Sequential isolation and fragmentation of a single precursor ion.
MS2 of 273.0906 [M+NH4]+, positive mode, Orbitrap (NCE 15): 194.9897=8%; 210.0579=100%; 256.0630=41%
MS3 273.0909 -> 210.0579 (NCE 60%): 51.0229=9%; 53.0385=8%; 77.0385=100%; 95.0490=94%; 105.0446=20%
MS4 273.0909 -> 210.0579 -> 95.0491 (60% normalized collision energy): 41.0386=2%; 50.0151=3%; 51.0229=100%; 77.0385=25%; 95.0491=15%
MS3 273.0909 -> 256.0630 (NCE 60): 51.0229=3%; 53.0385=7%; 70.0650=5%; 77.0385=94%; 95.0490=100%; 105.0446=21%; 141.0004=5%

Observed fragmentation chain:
C11H17N2O4S+ -(CH5NO2)-> C10H12NO2S+
C11H17N2O4S+ -(H3N)-> C11H14NO4S+
{"formula": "C11H13NO4S", "class": "Organic acids and derivatives > Carboxylic acids and derivatives", "smiles": "O=C(O)C1CCCN1S(=O)(=O)c1ccccc1"}
